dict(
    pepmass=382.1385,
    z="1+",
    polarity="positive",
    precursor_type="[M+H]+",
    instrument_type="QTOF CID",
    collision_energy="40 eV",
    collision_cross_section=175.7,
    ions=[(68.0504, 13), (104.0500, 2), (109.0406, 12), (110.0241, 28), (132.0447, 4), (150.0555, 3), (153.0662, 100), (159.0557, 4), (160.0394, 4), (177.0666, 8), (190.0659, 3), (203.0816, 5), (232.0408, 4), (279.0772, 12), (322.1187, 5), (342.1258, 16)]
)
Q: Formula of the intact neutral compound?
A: C18H18F3N3O3
Q: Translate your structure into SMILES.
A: O=C(NCCOc1ccc(C(F)(F)F)cc1)c1ncoc1C1C2CNC1C2
